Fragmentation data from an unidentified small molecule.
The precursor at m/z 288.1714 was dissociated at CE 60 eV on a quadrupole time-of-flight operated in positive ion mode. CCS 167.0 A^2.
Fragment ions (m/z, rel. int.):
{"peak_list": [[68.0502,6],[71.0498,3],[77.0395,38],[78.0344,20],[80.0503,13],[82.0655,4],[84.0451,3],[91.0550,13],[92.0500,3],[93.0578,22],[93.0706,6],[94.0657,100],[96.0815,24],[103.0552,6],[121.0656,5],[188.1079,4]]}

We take [M+H]+, so the intact neutral weighs 288.1714 - 1.0073 = 287.1641 Da.
Searched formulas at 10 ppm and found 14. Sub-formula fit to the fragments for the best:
C13H22FN3O3 -1.4 ppm, 100%
C16H21N3O2 +2.6 ppm, 100%
C9H18FN9O +8.0 ppm, 100%
Tie-break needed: C16H21N3O2 = C13H22FN3O3 on fragment coverage. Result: C16H21N3O2 (+2.6 ppm, RDBE 8).
Assigned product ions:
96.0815 C6H10N+, loss of C10H12N2O2
94.0657 C6H8N+, loss of C10H14N2O2
93.0578 C6H7N+, loss of C10H15N2O2
78.0344 C5H4N+, loss of C11H18N2O2
77.0395 C6H5+, loss of C10H17N3O2; phenyl
Observed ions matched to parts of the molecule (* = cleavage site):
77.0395 *c1ccccc1
The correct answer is 2-[(4R)-4-methoxy-1-(2-phenoxyethyl)pyrrolidin-2-yl]-1H-imidazole, C16H21N3O2, SMILES COC1CC(c2ncc[nH]2)N(CCOc2ccccc2)C1.
Similar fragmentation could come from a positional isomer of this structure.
